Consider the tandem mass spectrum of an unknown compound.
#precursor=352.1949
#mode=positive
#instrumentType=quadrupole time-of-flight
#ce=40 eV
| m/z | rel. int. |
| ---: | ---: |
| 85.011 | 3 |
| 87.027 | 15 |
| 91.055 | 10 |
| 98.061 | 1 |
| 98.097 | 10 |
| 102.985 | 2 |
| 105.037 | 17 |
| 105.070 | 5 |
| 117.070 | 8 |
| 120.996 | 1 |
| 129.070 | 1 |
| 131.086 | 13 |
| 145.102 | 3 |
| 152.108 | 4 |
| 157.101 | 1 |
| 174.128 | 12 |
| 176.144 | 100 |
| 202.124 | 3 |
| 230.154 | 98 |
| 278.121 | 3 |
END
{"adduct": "[M+H]+", "neutral_mass": "351.1868", "precursor_ion": "C19H30NO3S+", "fragments": "230.154 C15H20NO+, 176.144 C12H18N+, 174.128 C12H16N+, 131.086 C10H11+, 105.037 C4H9OS+, 98.097 C6H12N+, 91.055 C7H7+, 87.027 C4H7S+", "diagnostic_ions": "91.055 = benzyl/tropylium", "formula": "C19H29NO3S", "rdbe": "6", "groups": "amide; benzene ring", "name": "3-(2-methylpropanesulfonyl)-1-(4-phenylazepan-1-yl)propan-1-one", "smiles": "C(C(C)C)S(=O)(=O)CCC(=O)N1CCCC(c2ccccc2)CC1"}
